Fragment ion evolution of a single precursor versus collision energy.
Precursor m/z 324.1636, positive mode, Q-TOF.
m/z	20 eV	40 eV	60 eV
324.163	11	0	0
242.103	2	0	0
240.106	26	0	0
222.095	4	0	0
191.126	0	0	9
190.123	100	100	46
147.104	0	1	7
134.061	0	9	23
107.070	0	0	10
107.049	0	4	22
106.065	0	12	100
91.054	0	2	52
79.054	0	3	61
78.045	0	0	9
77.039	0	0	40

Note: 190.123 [C12H16NO+] is the top peak at low CE, replaced by 106.065 [C7H8N+] once the energy is high.
Question: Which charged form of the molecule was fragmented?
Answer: [M+H]+
Question: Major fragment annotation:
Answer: 240.106 C12H18NO2S+; 190.123 C12H16NO+; 134.061 C8H8NO+; 106.065 C7H8N+; 91.054 C7H7+; 79.054 C6H7+; 77.039 C6H5+
Question: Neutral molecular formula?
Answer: C17H25NO3S
Question: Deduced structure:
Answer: c1ccc(CS(=O)C2CCOCC2)cc1NC(=O)C(C)(C)C
